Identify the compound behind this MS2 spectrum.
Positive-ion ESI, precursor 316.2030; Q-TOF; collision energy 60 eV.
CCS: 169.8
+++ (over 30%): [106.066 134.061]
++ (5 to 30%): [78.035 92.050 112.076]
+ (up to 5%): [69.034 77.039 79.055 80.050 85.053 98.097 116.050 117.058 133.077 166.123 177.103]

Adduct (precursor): [M+H]+. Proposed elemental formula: C18H25N3O2. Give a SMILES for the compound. CC1(C)CN(C(=O)C2CC2)CCN1C(=O)CCc1cccnc1.
